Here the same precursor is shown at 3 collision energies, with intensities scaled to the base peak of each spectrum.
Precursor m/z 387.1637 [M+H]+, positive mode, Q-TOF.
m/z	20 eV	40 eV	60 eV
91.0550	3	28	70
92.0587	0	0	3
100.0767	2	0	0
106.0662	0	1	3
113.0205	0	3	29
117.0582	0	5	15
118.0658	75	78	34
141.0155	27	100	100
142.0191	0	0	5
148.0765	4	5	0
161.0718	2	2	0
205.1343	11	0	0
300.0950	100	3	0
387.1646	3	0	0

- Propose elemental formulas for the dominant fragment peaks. 300.0950 C16H12F2N3O+; 113.0205 C6H3F2+
- Deduce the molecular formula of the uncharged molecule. C20H20F2N4O2
- Assigned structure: CCN(Cc1ccccc1NCc1noc(-c2ccc(F)cc2F)n1)C(C)=O
- Annotated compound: N-{[2-({[5-(2,4-difluorophenyl)-1,2,4-oxadiazol-3-yl]methyl}amino)phenyl]methyl}-N-ethylacetamide
